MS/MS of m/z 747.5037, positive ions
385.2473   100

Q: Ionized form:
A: [2M+Na]+
Q: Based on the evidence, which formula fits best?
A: C21H34N2O3
Q: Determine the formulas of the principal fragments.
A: 385.2473 C21H34N2NaO3+
Q: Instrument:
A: Bruker timsTOF Pro 2
Q: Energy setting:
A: 40 eV
Q: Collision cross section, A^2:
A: 285.8
